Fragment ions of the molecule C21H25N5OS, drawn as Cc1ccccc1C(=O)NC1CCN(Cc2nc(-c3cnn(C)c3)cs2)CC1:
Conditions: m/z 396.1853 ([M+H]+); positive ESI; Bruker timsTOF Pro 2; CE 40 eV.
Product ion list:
# major, over 30%
119.050 [C8H7O+]
# moderate, 5 to 30%
178.044 [C8H8N3S+], 231.150 [C14H19N2O+], 188.108 [C12H14NO+], 138.025 [C6H6N2S+], 91.055 [C7H7+]
Collision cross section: 198.4
